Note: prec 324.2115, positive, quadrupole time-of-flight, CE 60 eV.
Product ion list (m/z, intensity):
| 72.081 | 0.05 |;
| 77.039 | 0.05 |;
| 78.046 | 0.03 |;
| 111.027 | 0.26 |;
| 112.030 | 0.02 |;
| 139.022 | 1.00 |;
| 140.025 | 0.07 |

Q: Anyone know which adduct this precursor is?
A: [M+H]+
Q: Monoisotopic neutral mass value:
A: 323.2031
Q: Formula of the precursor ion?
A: C17H30N3OS+
Q: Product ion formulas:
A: 139.022 C7H7OS+; 111.027 C6H7S+; 77.039 C6H5+; 72.081 C4H10N+
Q: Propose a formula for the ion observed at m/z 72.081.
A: C4H10N+
Q: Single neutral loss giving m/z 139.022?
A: C10H23N3
Q: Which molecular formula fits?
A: C17H29N3OS
Q: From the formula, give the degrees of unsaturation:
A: 5
Q: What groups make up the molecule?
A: amide, tertiary amine, piperidine, thiophene
Q: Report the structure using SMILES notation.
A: Cc1cc(C(=O)NCC2CCN(CCN(C)C)CC2)c(C)s1
